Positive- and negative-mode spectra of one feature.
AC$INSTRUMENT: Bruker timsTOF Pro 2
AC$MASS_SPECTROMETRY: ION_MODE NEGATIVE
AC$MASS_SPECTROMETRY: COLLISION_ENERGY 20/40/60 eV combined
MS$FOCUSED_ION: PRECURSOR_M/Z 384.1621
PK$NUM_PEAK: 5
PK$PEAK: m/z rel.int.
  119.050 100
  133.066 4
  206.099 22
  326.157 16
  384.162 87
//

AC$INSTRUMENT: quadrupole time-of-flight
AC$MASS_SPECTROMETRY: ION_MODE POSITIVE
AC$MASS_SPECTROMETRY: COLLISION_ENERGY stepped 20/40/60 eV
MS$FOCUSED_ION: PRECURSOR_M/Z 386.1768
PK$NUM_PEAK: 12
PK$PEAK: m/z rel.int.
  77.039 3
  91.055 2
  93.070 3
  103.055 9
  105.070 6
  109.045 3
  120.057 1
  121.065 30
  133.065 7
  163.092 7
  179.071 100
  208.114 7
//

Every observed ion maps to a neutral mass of 385.1694 from 384.1621 as [M-H]-; 385.1695 from 386.1768 as [M+H]+.
1. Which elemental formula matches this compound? C22H24FNO4
2. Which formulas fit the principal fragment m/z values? from the [M+H]+ precursor, 208.114 C12H15FNO+, 163.092 C11H12F+, 133.065 C9H9O+, 121.065 C8H9O+, 105.070 C8H9+
3. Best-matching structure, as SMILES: CC(NC(=O)C1(c2ccc(F)cc2)CCCC1)c1ccc(OCC(=O)O)cc1
